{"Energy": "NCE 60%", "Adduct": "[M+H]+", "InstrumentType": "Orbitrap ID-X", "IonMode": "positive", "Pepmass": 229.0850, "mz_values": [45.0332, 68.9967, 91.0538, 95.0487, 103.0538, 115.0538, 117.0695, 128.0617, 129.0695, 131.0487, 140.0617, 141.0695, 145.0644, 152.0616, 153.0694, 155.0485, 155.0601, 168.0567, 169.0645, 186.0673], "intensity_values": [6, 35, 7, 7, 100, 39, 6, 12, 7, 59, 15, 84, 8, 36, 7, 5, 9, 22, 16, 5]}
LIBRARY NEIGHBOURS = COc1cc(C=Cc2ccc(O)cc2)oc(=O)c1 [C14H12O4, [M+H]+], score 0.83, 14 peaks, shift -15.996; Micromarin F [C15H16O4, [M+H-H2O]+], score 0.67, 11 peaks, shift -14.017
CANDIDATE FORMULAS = C9H13ClN4O (-0.3 ppm), C9H12F4O2 (+1.7 ppm), C12H14F2S (-3.1 ppm), C14H12O3 (-4.0 ppm), C7H17FN2OS2 (+4.8 ppm); 9 CHNOPSFCl formulas within 5 ppm
FORMULA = C14H12O3
PRECURSOR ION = C14H13O3+
CLASS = Kavalactones
SMILES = c1cccc(C=Cc2cc(OC)cc(=O)o2)c1
NAME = Desmethoxyyangonin
